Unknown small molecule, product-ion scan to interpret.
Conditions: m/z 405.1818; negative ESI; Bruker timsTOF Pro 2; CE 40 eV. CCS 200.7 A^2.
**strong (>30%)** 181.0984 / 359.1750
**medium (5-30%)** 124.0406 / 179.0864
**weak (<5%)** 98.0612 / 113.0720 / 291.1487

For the [M+HCOO]- case the neutral comes to 405.1818 - 44.9982 = 360.1836 Da.
55 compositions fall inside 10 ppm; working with C23H24N2O2 (-0.5 ppm; RDBE 13).
Main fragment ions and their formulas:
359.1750 C23H23N2O2-, loss of formic acid from the adduct (CH2O2)
181.0984 C9H13N2O2-, loss of C15H12O2
179.0864 C14H11-, loss of C10H14N2O4
124.0406 C6H6NO2-, loss of C18H19NO2
Portions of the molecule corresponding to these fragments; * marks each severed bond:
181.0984 *CC(*)CNC(=O)CNC(=O)C1CC1
179.0864 *C1c2ccccc2C(*)c2ccccc21
124.0406 *C(=O)CNC(=O)C1CC1
ID: O=C(CNC(=O)C1CC1)NCC1CC2c3ccccc3C1c1ccccc12  FORMULA: C23H24N2O2
